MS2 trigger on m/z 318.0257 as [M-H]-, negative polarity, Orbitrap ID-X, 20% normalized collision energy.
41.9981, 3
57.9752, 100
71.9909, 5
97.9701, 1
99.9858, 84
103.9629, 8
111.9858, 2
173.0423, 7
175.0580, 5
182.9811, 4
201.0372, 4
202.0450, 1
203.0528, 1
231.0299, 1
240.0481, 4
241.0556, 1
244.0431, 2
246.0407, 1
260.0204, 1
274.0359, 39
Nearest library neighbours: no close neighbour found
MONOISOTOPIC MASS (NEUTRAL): 319.0337
Identify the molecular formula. C15H13NO3S2
Annotate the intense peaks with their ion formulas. 274.0359 C14H12NOS2-; 173.0423 C11H9S-; 103.9629 C2H2NS2-; 99.9858 C3H2NOS-; 57.9752 CNS-
What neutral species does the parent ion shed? CO2 (carbon dioxide) to 274.0359
Is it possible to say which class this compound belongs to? Amino acids, peptides, and analogues
Structure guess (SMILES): C1(=O)C(=CC(C)=Cc2ccccc2)SC(=S)N1CC(=O)O
Identified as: Epalrestate
